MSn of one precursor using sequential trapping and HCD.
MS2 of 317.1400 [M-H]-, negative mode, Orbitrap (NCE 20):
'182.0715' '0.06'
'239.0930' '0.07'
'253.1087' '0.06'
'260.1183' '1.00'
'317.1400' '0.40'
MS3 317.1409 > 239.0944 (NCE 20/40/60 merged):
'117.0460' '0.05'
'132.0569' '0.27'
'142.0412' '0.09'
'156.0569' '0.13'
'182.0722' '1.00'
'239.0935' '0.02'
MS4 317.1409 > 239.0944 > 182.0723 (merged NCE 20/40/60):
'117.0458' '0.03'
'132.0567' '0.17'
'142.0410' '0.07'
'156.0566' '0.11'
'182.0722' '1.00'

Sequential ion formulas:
C19H17N4O- -(C6H6)-> C13H11N4O- -(C2H3NO)-> C11H8N3-
Which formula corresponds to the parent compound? C19H18N4O
Report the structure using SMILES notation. CNC(=O)C1=C(C)Nc2nc3ccccc3n2C1c1ccccc1
